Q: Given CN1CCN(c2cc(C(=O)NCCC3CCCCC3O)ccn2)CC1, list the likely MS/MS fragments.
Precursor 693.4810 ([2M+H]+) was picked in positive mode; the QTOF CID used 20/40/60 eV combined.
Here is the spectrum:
tall, >30%:
347.244 [C19H31N4O2+]
medium, 5-30%:
290.188 [C16H24N3O2+]
short, <5%:
329.234 [C19H29N4O+] 272.179
CCS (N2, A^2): 267.0
